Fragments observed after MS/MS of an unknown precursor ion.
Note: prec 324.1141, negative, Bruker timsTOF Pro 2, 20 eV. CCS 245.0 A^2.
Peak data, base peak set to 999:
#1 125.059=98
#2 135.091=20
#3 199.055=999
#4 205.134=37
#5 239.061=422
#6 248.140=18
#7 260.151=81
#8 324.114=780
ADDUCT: [M-H]-
NEUTRAL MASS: 325.1209
PRECURSOR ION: C13H18N5O3S-
FRAGMENTS: 199.055 C8H11N2O2S-
FORMULA: C13H19N5O3S
RDBE: 7
GROUPS: sulfonamide, imidazole
SMILES: CC(C)c1nc(NS(=O)(=O)c2cn3c(n2)CCCC3C)no1
NAME: 5-methyl-N-[5-(propan-2-yl)-1,2,4-oxadiazol-3-yl]-5H,6H,7H,8H-imidazo[1,2-a]pyridine-2-sulfonamide
